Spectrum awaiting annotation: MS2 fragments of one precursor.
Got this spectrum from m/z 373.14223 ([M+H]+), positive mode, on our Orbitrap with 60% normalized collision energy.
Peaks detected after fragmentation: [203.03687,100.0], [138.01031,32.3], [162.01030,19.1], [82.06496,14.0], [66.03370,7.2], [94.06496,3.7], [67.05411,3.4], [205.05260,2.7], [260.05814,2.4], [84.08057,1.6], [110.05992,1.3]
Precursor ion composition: C19H22ClN4O2+
Neutral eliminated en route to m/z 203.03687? C8H14N2O2
Chemical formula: C19H21ClN4O2
Which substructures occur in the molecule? amide, benzene ring, piperidine, pyrimidine, aryl chloride
Deduced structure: CNC(=O)C1CCN(C(=O)c2cc(C)nc(-c3ccc(Cl)cc3)n2)CC1
